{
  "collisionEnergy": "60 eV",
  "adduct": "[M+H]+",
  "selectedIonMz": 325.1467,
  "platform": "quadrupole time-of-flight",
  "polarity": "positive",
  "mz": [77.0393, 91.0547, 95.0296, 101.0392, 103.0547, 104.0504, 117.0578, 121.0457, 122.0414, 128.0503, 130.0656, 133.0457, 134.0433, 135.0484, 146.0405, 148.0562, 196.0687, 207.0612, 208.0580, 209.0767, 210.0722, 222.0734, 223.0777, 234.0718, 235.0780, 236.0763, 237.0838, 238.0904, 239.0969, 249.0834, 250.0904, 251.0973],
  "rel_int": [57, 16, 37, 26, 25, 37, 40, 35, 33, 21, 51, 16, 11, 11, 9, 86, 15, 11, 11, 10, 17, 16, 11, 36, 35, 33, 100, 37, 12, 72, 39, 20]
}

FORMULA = C18H17FN4O
SMILES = CNC(=O)NCc1cn(-c2ccccc2)nc1-c1ccc(F)cc1
